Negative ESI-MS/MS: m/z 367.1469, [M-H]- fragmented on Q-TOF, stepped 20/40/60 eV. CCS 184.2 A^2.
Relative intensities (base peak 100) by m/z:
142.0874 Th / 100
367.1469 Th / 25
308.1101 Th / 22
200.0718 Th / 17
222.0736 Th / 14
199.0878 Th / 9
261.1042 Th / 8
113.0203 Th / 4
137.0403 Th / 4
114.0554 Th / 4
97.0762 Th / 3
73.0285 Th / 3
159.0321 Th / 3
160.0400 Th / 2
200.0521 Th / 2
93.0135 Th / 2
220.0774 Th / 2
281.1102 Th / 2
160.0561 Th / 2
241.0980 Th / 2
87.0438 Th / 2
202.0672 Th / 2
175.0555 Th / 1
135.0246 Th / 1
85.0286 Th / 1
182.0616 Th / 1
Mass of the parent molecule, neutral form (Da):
368.1548
Give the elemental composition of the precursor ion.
C18H21F2N2O4-
Give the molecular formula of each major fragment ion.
308.1101 C16H16F2NO3-; 222.0736 C12H10F2NO-; 142.0874 C7H12NO2-
m/z 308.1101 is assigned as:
C16H16F2NO3-
What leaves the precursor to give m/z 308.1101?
C2H5NO
Write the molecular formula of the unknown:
C18H22F2N2O4
How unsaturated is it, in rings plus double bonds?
8
What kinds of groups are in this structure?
carboxylic acid; amide; benzene ring; aryl fluoride
Structure, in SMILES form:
CC(=O)NC(CC(=O)N(CC(C)C(=O)O)C1CC1)c1c(F)cccc1F
